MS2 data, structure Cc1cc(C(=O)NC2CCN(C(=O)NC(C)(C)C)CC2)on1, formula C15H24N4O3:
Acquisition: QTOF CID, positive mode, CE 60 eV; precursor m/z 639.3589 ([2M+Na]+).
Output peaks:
331.1751 100 <C15H24N4NaO3+>; 232.1053 75 <C10H15N3NaO2+>; 227.0462 6; 210.1262 4; 196.1096 6; 180.1362 2
